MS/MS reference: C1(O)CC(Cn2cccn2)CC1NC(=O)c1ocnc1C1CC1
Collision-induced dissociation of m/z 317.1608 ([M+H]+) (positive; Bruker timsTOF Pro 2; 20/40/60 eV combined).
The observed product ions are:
above 30% of base peak: m/z 79.0549 [C6H7+]; 108.0450 [C6H6NO+]; 299.1513 [C16H19N4O2+]
5-30%: m/z 69.0455 [C3H5N2+]; 77.0393 [C6H5+]; 80.0513 [C5H6N+]; 81.0342 [C5H5O+]; 136.0398 [C7H6NO2+]; 147.0922 [C9H11N2+]; 153.0665 [C7H9N2O2+]; 208.1083 [C10H14N3O2+]; 231.1136 [C13H15N2O2+]; 249.1242 [C13H17N2O3+]; 317.1615 [C16H21N4O3+]
below 5%: m/z 97.0654 [C6H9O+]; 109.0292 [C6H5O2+]
Ion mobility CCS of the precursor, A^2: 176.3
